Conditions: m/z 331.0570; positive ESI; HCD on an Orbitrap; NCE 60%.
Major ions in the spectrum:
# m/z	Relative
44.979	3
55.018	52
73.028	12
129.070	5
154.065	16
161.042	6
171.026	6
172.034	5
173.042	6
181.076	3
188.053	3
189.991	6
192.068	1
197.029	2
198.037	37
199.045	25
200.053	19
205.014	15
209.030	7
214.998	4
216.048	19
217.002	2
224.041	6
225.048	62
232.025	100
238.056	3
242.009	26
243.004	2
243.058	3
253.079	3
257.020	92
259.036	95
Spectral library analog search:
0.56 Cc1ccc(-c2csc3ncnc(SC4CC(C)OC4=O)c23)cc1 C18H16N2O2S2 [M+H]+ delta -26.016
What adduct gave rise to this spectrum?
[M+H]+
Which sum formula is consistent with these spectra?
C16H14N2O2S2
Q: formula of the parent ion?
C16H15N2O2S2+
Index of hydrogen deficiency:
11
What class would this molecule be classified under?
Organoheterocyclic compounds > Thienopyrimidines
Can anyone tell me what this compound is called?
TTP 22
Predicted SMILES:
c1(-c2csc3ncnc(SCCC(=O)O)c23)ccc(C)cc1
